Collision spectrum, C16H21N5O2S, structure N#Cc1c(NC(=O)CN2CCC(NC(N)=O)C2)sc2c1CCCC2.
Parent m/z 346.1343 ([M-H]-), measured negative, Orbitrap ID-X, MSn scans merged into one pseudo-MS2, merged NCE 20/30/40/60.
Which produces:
346.1338 49 C16H20N5O2S-
303.1282 100 C15H19N4OS-
275.0971 3 C13H15N4OS-
177.0488 6 C9H9N2S-
177.0254 4 C9H7NOS-
176.0412 23 C9H8N2S-
150.0381 27 C8H8NS-
149.0304 4 C8H7NS-
149.0177 2 C7H5N2S-
148.0101 4 C7H4N2S-
41.9982 2 CNO-
